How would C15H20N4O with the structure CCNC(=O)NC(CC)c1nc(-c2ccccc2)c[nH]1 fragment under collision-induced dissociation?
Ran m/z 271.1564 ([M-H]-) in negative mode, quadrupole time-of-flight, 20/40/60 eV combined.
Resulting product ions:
+ <5%: [116.0502]
++ 5-30%: [143.0609 [C9H7N2-]; 169.0769 [C11H9N2-]; 183.0921 [C12H11N2-]]
+++ >30%: [200.1190 [C12H14N3-]]
